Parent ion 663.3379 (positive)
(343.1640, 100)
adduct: [2M+Na]+
neutral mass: 320.1736
formula: C17H24N2O4
fragments: 343.1640 C17H24N2NaO4+
instrument: Bruker timsTOF Pro 2
collision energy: 20 eV
ccs: 258.8
